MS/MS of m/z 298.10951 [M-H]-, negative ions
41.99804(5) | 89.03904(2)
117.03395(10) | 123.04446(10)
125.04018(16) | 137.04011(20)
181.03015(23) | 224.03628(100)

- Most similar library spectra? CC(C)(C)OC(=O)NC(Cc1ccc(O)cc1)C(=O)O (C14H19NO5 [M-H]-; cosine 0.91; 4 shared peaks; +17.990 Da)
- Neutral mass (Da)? 299.1169
- Candidate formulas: C14H18FNO5 (-0.4 ppm), C9H19ClFN5O3 (+2.5 ppm), C15H19F2NOS (+4.2 ppm), C15H14FN5O (-4.9 ppm); 16 CHNOPSFCl formulas within 5 ppm
- Which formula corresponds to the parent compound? C14H18FNO5
- Structural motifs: carboxylic acid, phenol, carbamate, benzene ring, aryl fluoride
- Structure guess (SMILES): CC(C)(C)OC(=O)NC(Cc1ccc(O)c(F)c1)C(=O)O
- Structure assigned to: N-Boc-3-Fluoro-L-tyrosine
- Instrument: Orbitrap ID-X
- Energy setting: merged NCE 15/20/60
